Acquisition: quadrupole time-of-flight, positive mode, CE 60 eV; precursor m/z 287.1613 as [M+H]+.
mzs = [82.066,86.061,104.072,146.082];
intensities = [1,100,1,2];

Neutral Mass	286.1529
Formula	C13H22N2O5
Smiles	CC(C)(C)C(=O)NCC(=O)N1CCOCC1CC(=O)O
